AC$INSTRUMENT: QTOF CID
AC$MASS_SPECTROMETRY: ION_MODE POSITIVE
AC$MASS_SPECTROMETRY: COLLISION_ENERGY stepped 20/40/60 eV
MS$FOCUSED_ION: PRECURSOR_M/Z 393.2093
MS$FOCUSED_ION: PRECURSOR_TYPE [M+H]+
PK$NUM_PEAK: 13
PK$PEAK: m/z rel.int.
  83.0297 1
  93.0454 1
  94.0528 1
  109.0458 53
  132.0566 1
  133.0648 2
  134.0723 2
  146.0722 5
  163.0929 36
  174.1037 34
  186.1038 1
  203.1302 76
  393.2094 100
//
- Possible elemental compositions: C16H31F3O7 (-0.4 ppm), C23H25FN4O (+2.0 ppm), C21H35Cl2FO (-7.3 ppm), C13H29N8O4P (-7.4 ppm), C17H30F2N4O2S (-9.5 ppm); 74 CHNOPSFCl formulas within 10 ppm
- Provide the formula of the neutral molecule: C23H25FN4O
- Structure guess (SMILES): O=C(N1CCCC(c2nnc3ccccn23)C1)C1(c2ccc(F)cc2)CCCC1
